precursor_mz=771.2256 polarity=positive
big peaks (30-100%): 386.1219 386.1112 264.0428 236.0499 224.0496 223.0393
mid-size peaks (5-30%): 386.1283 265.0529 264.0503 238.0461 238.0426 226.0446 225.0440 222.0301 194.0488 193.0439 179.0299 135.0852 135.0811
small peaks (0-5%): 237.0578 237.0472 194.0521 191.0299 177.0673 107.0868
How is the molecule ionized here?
[2M+H]+
Empirical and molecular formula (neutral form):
C19H19N3O4S
Candidate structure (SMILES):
Cc1ccc(OCC(=O)Nc2nc(-c3cc(C(N)=O)oc3C)cs2)cc1C
Instrument:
Bruker timsTOF Pro 2
Energy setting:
60 eV
